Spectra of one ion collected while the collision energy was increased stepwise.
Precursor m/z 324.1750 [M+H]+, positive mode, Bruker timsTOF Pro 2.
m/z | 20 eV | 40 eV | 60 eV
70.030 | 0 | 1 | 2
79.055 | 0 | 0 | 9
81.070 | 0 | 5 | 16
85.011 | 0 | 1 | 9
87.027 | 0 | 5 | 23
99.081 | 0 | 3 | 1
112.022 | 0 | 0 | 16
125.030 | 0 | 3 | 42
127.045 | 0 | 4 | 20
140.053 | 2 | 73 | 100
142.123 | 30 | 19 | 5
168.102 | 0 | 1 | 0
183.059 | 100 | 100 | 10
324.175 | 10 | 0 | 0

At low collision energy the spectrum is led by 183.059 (C8H11N2OS+); at high energy, 140.053 (C7H10NS+) takes over.
{"fragments": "183.059 C8H11N2OS+, 142.123 C8H16NO+, 140.053 C7H10NS+, 127.045 C6H9NS+, 125.030 C6H7NS+, 112.022 C5H6NS+, 81.070 C6H9+", "formula": "C16H25N3O2S", "smiles": "CCc1cnc(CCNC(=O)N2CCOC3(CCCC3)C2)s1"}
